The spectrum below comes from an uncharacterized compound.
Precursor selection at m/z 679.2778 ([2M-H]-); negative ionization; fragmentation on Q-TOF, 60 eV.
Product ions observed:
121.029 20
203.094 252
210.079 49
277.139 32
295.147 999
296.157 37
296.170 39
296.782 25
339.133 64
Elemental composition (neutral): C19H20N2O4. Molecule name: 4-{[(oxolan-2-yl)methyl][(pyridin-4-yl)methyl]carbamoyl}benzoic acid. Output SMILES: O=C(O)c1ccc(C(=O)N(Cc2ccncc2)CC2CCCO2)cc1.
